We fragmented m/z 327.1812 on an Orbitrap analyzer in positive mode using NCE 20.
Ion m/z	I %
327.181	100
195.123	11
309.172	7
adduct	[M+H]+
formula	C18H22N4O2
smiles	C1COCCN1c1ccnc(CNC(=O)CCc2ccccc2)n1
